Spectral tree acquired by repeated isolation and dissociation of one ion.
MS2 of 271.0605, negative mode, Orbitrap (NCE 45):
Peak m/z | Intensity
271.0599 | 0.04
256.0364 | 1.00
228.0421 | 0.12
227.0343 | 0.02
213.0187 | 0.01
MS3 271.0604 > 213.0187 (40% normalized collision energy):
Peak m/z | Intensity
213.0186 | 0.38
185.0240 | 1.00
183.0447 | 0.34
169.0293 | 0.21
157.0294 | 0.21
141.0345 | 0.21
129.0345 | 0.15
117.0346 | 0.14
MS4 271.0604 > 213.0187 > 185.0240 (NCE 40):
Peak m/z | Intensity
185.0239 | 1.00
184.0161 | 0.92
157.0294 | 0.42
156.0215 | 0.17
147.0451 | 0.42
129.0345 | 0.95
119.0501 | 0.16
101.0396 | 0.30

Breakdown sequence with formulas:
C15H11O5- -(C3H6O)-> C12H5O4- -(CO)-> C11H5O3-
Which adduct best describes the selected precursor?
[M-H]-
Elemental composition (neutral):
C15H12O5
Ontology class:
1-benzopyrans
What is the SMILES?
COc1cc(O)c2c(=O)c3c(C)cc(O)cc3oc2c1
Best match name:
Griseoxanthone C
